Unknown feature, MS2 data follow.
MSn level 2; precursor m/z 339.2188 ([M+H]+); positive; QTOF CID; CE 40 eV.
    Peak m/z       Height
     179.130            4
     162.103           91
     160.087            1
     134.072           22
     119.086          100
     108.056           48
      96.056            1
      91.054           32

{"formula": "C20H26N4O", "smiles": "CC(C)(CC(=O)NC1CCN(c2ncccn2)CC1)c1ccccc1"}
